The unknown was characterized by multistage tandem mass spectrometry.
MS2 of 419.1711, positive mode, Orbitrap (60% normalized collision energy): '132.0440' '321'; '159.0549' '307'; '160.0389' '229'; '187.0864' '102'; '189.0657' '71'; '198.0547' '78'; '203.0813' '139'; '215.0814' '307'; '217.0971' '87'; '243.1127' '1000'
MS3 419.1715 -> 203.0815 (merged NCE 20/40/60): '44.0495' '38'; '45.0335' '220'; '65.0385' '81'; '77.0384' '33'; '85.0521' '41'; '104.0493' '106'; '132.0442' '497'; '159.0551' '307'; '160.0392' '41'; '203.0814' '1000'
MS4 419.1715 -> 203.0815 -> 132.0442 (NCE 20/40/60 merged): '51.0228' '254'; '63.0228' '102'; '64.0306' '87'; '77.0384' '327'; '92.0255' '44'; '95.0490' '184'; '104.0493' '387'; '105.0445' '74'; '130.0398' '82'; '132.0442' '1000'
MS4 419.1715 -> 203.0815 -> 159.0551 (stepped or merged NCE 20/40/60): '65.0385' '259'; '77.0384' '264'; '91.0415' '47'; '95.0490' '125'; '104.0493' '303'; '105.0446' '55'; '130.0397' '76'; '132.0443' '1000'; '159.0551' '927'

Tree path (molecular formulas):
C23H23N4O4+ -(C12H12N2O2)-> C11H11N2O2+ -(C3H5NO)-> C8H6NO+
C23H23N4O4+ -(C12H12N2O2)-> C11H11N2O2+ -(C2H4O)-> C9H7N2O+
1. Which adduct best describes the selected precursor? [M+H]+
2. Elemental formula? C23H22N4O4
3. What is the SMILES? CCOc1ccc(-c2ccc(=O)n(CCNC(=O)Cc3noc4ccccc34)n2)cc1
